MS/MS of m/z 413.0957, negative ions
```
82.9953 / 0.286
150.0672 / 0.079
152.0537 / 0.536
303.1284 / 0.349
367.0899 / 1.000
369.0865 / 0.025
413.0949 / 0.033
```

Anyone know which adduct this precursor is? [M+HCOO]-. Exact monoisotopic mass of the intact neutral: 368.0977. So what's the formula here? C15H20N4O3S2. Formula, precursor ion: C16H21N4O5S2-. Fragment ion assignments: 367.0899 C15H19N4O3S2-, 303.1284 C15H19N4OS-, 152.0537 C8H10NS-, 150.0672 C7H8N3O-, 82.9953 C4H3S-. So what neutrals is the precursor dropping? CH2O2 (formic acid from the adduct) to 367.0899. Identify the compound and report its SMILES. CCn1cc(CNC(=O)NC2CC(C)S(=O)(=O)c3sccc32)cn1. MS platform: Bruker timsTOF Pro 2. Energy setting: 20/40/60 eV combined. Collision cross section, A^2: 194.8.
